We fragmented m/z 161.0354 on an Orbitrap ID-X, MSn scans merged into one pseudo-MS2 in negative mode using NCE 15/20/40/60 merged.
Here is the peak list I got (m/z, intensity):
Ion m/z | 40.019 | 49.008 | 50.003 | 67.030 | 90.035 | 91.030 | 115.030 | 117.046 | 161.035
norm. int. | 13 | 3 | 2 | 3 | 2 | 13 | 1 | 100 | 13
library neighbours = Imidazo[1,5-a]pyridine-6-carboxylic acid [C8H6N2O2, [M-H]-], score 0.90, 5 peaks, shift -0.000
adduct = [M-H]-
formula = C8H6N2O2
fragments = 117.046 C7H5N2-
neutral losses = CO2 (carbon dioxide) to 117.046
groups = carboxylic acid, pyridine, imidazole
name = Imidazo[1,2-a]pyridine-6-carboxylic acid
smiles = O=C(O)c1ccc2nccn2c1
